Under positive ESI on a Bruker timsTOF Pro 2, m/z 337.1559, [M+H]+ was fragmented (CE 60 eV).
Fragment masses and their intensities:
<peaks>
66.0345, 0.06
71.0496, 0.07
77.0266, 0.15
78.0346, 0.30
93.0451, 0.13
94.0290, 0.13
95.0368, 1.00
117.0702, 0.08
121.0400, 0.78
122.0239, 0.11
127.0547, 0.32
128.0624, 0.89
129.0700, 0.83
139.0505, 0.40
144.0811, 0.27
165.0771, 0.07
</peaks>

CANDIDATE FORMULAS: C20H20N2O3 (+3.7 ppm), C15H26FO5P (-4.7 ppm), C7H23Cl2FN10 (+5.4 ppm), C17H21F5O (-7.8 ppm), C20H23ClF2 (+8.9 ppm); 51 CHNOPSFCl formulas within 10 ppm
FORMULA: C20H20N2O3
SMILES: O=C(NC1C2Cc3ccccc3C21)c1ccnc(OC2CCOC2)c1
